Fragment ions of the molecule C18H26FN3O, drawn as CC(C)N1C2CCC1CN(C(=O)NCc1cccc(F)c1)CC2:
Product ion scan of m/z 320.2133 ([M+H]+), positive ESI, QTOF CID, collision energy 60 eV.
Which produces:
- dominant, over 30%: 79.054; 81.070; 82.065; 97.040; 109.045; 110.097; 153.103
- intermediate, 5 to 30%: 84.081
